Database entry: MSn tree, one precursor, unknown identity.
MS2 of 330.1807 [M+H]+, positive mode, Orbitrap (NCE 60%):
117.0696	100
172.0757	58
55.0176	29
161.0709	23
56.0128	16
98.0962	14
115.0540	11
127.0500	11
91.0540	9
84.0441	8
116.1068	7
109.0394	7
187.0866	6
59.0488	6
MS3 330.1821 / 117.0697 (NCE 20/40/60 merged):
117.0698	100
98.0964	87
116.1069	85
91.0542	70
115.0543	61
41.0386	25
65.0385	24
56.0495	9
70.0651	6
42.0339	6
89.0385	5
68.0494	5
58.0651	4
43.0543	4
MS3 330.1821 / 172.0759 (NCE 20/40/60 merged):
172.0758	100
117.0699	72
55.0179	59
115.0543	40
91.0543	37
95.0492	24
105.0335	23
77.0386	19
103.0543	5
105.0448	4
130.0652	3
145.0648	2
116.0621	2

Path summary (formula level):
C18H24N3O3+, minus C7H14N2O2 gives C11H10NO+
- Proposed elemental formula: C18H23N3O3
- Annotated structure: CC1CN(C(=O)NC(C)c2ncc(-c3ccccc3)o2)CC(C)O1
